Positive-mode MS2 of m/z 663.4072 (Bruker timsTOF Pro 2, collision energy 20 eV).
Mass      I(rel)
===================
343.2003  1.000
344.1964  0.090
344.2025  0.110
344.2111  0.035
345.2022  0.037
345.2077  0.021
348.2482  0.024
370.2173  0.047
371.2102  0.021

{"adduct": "[2M+Na]+", "formula": "C18H28N2O3", "fragments": "343.2003 C18H28N2NaO3+"}
